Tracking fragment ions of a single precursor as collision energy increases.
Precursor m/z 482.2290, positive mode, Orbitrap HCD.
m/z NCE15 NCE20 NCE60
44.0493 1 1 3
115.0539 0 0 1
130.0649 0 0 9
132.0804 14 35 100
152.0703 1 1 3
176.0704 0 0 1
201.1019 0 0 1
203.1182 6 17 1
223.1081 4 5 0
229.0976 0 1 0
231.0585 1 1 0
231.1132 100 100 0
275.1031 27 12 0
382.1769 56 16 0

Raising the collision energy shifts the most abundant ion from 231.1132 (C13H15N2O2+) to 132.0804 (C9H10N+).
Question: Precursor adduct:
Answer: [M+H]+
Question: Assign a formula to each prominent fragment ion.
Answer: 382.1769 C21H24N3O4+; 275.1031 C14H15N2O4+; 231.1132 C13H15N2O2+; 203.1182 C12H15N2O+; 132.0804 C9H10N+
Question: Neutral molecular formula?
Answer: C26H31N3O6
Question: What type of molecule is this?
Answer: Amino acids, peptides, and analogues
Question: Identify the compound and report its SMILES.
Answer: CC(NC(=O)C1Cc2ccccc2CN1C(=O)OC(C)(C)C)C(=O)Nc1ccc2c(c1)OCCO2
